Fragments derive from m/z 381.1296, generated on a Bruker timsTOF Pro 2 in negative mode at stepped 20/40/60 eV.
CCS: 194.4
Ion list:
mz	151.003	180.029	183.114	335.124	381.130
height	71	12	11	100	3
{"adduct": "[M+HCOO]-", "neutral_mass": "336.1308", "formula": "C17H21FN2O2S", "groups": "urea, benzene ring, thiophene, aryl fluoride", "smiles": "CC(NC(=O)NCc1cc2cc(F)ccc2s1)C1CCOCC1"}
